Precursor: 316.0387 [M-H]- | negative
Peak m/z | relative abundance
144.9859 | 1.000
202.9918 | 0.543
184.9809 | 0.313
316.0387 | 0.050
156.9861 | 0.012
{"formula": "C13H13ClFNO5", "rdbe": "7", "smiles": "O=C(O)C1COCCN1C(=O)COc1ccc(F)c(Cl)c1", "instrument": "Bruker timsTOF Pro 2", "collision_energy": "20 eV", "ccs": "168.9"}
